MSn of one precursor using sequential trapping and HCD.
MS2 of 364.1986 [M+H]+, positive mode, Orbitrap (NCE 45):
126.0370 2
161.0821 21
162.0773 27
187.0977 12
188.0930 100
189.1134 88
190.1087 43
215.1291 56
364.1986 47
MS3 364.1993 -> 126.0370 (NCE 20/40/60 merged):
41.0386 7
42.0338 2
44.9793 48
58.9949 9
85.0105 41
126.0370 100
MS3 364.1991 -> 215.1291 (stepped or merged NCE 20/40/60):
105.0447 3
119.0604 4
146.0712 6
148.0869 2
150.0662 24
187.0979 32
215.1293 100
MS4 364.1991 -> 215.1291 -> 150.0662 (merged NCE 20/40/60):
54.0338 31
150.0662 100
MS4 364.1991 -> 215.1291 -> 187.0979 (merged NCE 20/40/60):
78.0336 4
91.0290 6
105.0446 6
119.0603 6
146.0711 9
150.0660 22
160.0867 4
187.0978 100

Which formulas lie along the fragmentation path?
C18H22N9+ -(C6H7N5)-> C12H15N4+ -(C2H4)-> C10H11N4+
Which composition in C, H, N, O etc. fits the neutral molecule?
C18H21N9
Output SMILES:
Cc1cc2c(N3CCCN(c4ccc5nnc(C)n5n4)CC3)nccn2n1
